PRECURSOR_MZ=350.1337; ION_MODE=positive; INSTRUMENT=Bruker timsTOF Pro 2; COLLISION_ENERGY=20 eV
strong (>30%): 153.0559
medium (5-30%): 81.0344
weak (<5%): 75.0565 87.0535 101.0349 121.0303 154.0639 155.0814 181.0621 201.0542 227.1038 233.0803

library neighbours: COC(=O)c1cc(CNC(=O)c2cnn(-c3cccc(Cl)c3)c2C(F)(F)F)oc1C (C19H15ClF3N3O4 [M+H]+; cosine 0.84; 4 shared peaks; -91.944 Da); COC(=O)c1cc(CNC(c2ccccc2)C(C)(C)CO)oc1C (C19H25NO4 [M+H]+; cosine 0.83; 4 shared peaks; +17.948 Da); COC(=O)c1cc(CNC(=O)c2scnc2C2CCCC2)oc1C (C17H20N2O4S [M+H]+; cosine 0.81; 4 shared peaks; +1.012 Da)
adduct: [M+H]+
formula: C16H19N3O6
precursor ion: C16H20N3O6+
rdbe: 9
smiles: COC(=O)c1cc(CNC(=O)CNC(=O)NCc2ccco2)oc1C
